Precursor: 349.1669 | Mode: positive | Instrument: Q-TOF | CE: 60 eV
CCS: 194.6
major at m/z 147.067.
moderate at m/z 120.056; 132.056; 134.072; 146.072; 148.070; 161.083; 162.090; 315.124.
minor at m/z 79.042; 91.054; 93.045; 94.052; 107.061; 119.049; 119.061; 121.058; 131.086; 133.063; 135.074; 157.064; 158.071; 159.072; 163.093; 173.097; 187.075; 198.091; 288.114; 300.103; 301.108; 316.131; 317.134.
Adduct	[M+H]+
Formula	C20H20N4O2
Smiles	Cc1ccc(C)c2c(C)c(C(=O)NCc3nc4ccncc4n3C)oc12
